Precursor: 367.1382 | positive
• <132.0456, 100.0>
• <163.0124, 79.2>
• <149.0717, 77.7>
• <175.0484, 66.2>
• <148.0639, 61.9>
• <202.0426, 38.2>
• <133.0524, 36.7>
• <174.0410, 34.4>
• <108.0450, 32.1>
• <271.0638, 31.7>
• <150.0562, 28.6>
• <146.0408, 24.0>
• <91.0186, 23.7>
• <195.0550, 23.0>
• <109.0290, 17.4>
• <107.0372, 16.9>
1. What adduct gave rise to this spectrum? [M+H]+
2. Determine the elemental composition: C17H17F3N4O2
3. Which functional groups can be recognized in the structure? amide, benzene ring, pyrazole, trifluoromethyl
4. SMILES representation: FC(F)(F)c1c(C(=O)Nc2ccc3oc(C)nc3c2)cnn1C(C)(C)C
5. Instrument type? Bruker timsTOF Pro 2
6. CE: 60 eV
7. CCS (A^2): 189.8
